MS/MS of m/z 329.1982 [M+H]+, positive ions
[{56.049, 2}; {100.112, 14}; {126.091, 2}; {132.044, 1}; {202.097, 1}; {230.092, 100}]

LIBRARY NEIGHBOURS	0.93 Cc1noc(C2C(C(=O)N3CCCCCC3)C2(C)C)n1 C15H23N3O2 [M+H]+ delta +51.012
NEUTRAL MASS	328.1899
FORMULA	C18H24N4O2
FRAGMENTS	230.092 C12H12N3O2+, 100.112 C6H14N+
RDBE	9
SMILES	Cc1c(NC(=O)N2CCC(C)CC2)c(=O)n(-c2ccccc2)n1C
INSTRUMENT	Orbitrap ID-X
COLLISION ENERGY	30% (normalized)
